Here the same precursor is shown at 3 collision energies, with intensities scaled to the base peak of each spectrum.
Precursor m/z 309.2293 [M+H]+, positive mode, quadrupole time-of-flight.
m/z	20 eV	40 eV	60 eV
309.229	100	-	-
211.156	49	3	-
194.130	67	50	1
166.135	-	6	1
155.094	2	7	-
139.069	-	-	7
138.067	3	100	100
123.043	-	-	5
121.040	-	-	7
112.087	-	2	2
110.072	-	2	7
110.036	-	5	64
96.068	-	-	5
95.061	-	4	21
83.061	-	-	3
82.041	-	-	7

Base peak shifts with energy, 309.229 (C16H29N4O2+) first, then 138.067 (C6H8N3O+) at the top of the ramp.
{"formula": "C16H28N4O2", "smiles": "CCc1c(NC(=O)NC2(C)CCOCC2)cnn1CC(C)C"}
